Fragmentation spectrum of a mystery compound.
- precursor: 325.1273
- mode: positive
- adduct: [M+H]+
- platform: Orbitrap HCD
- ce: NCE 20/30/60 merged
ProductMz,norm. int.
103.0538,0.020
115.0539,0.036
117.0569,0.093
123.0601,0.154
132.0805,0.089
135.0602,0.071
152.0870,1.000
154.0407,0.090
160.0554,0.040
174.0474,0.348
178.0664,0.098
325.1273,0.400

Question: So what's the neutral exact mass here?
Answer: 324.1198
Question: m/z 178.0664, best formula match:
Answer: C10H9FNO+
Question: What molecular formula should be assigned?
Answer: C15H15F3N4O
Question: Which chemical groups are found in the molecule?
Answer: urea; benzene ring; pyrazole; aryl fluoride
Question: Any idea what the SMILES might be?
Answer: n1c(NC(=O)N2CCc3cc(F)ccc3C2)ccn1CC(F)F
